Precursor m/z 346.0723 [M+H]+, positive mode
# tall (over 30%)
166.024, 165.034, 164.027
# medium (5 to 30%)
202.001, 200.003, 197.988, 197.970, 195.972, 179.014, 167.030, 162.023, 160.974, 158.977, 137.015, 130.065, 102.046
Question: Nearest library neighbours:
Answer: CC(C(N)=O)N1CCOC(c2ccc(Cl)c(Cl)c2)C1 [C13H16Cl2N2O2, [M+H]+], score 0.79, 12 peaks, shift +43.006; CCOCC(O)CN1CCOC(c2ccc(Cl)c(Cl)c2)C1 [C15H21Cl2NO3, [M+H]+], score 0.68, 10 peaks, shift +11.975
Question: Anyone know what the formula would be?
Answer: C14H17Cl2N3O3
Question: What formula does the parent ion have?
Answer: C14H18Cl2N3O3+
Question: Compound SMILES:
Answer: O=C(NC(N)=O)C(C)N1CCOC(c2ccc(Cl)c(Cl)c2)C1
Question: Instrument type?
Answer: Bruker timsTOF Pro 2
Question: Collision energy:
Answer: 60 eV
Question: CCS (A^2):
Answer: 182.4
